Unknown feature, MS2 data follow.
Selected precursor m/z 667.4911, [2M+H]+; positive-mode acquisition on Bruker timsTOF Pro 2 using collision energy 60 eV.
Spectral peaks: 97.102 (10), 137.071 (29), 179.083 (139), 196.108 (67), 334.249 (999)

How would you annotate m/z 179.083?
C9H11N2O2+
Which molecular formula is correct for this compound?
C19H31N3O2
Deduced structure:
Cc1nc(=O)[nH]c(C)c1CCC(=O)NC(C)C(C)C1CCCCC1
What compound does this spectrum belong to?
N-(3-cyclohexylbutan-2-yl)-3-(4,6-dimethyl-2-oxo-1,2-dihydropyrimidin-5-yl)propanamide
